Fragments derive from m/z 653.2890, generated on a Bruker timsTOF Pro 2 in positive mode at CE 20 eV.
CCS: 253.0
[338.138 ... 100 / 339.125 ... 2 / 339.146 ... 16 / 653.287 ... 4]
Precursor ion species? [2M+Na]+
Elemental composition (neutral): C16H18FN5O
